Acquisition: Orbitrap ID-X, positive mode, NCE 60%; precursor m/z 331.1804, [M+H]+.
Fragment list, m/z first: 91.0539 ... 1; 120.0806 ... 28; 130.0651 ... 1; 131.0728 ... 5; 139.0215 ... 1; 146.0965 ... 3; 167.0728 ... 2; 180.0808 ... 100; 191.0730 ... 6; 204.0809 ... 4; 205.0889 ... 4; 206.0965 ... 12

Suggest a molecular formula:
C22H22N2O
Unsaturation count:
13
Groups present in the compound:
alcohol, aniline nitrogen, benzene ring, indole
Enter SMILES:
Cc1ccc(NCC(O)Cn2c3ccccc3c3ccccc32)cc1
